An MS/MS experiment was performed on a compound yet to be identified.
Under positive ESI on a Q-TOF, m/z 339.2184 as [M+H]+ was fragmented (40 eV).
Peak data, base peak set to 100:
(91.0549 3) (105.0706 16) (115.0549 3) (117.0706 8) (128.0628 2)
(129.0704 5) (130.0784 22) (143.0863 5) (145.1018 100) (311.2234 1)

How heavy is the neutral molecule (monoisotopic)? 338.2107
What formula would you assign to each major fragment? 145.1018 C11H13+; 143.0863 C11H11+; 130.0784 C10H10+; 129.0704 C10H9+; 117.0706 C9H9+; 105.0706 C8H9+
Anyone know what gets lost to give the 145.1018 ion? C9H14N4O
Chemical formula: C20H26N4O
What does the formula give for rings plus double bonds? 10
Does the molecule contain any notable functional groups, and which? amide; benzene ring; piperidine
Give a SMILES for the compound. C(C1CCN(C(=O)C2(c3cc(C)cc(C)c3)CC2)CC1)n1cncn1
